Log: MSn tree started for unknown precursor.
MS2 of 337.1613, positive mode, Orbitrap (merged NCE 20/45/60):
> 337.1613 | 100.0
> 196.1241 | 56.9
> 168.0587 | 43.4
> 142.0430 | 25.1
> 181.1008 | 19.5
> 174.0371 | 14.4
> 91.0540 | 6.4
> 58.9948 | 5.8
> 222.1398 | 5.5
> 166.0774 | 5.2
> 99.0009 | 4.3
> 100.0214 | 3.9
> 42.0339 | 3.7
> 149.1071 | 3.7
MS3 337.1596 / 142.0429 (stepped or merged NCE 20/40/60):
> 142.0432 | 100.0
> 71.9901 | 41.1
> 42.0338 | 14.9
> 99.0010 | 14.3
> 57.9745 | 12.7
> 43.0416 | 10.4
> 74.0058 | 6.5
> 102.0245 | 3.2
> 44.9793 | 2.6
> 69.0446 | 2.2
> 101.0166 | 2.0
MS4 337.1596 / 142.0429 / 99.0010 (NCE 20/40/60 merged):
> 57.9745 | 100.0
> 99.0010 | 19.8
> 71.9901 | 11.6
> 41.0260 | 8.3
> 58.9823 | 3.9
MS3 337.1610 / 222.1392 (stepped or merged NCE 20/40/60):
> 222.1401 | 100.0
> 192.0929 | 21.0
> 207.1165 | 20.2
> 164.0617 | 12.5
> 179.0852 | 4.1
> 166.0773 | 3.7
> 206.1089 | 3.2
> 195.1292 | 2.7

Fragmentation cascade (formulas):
C15H22FN6S+, minus C10H14FN3 gives C5H8N3S+, minus C2H5N gives C3H3N2S+
C15H22FN6S+, minus C3H5N3S gives C12H17FN3+
1. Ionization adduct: [M+H]+
2. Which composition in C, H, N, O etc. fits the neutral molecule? C15H21FN6S
3. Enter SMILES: Cc1nnc(N2CCN(c3ncnc(C(C)(C)C)c3F)CC2)s1
